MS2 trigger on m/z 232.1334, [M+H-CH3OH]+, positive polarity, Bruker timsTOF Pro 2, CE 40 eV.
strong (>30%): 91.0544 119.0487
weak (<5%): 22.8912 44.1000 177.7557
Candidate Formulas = C15H21NO3 (+0.7 ppm), C12H22FNO4 (-3.6 ppm), C8H18FN7O2 (+6.6 ppm), C13H18FN5 (-8.7 ppm); 8 CHNOPSFCl formulas within 10 ppm
Formula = C15H21NO3
Precursor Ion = C14H18NO2+
Fragments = 119.0487 C8H7O+; 91.0544 C7H7+
Rdbe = 6
Smiles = COC(=O)C(CC(C)C)NC(=O)c1cccc(C)c1
